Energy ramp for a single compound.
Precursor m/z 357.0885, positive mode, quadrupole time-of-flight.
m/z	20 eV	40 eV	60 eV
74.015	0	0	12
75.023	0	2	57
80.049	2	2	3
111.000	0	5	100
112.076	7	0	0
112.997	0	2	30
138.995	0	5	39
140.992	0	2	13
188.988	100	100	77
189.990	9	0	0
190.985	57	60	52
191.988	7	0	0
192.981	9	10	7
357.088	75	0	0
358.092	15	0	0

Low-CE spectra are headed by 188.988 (C8H7Cl2O+); high-CE spectra are headed by 111.000 (C6H4Cl+).
1. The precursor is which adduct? [M+H]+
2. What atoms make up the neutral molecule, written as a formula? C15H18Cl2N4O2
3. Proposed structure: COc1cc(Cl)c(CN2CC(OC)C(c3c[nH]nn3)C2)cc1Cl
